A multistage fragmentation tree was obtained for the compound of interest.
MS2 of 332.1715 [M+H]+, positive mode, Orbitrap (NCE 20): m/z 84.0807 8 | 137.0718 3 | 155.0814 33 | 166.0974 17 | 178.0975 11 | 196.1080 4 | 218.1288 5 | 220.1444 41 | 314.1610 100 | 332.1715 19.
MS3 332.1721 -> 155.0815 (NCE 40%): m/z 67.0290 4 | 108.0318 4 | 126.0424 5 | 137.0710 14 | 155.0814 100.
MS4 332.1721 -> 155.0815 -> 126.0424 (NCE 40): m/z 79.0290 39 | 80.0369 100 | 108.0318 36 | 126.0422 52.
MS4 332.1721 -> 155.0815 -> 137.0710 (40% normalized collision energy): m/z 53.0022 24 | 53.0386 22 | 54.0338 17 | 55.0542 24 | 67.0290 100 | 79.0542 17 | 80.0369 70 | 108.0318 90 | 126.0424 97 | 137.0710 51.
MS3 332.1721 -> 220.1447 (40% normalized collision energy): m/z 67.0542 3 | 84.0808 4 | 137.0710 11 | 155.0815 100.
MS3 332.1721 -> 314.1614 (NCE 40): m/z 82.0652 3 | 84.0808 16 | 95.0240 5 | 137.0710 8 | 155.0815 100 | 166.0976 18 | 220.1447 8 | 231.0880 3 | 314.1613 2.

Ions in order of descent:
C16H22N5O3+ -(C9H11N3O)-> C7H11N2O2+ -(C2H5)-> C5H6N2O2+
C16H22N5O3+ -(C9H11N3O)-> C7H11N2O2+ -(H2O)-> C7H9N2O+
C16H22N5O3+ -(C4H4N2O2)-> C12H18N3O+
C16H22N5O3+ -(H2O)-> C16H20N5O2+
What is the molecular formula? C16H21N5O3. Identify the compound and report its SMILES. CCCc1cc(C(=O)N2CCC(n3cc(C(=O)O)cn3)CC2)n[nH]1.
